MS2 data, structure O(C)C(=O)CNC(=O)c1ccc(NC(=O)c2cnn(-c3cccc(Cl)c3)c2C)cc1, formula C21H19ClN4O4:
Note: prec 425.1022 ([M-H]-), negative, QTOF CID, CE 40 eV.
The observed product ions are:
[207.0781 0.19 "C10H11N2O3-"; 201.0315 0.18; 191.0388 1.00 "C10H8ClN2-"; 175.0514 0.12 "C9H7N2O2-"; 164.0268 0.03; 157.0407 0.07 "C9H5N2O-"; 155.0613 0.03 "C10H7N2-"; 150.0120 0.09; 147.0567 0.21 "C8H7N2O-"; 126.0119 0.49; 92.0513 0.03 "C6H6N-"; 64.0194 0.02 "C4H2N-"]
